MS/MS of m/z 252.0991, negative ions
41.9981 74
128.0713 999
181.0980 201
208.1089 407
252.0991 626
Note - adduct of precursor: [M-H]-. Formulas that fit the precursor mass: C11H15N3O4 (+0.5 ppm), C11H21ClFNS (-1.4 ppm), C6H16ClN7O2 (+3.9 ppm), C8H16FN3O5 (-4.0 ppm), C12H11N7 (-4.8 ppm); 6 CHNOPSFCl formulas within 5 ppm. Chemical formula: C11H15N3O4. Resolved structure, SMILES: O=C(O)Cn1cc(NC(=O)C2CCCCO2)cn1. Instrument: Orbitrap ID-X. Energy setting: NCE 20.
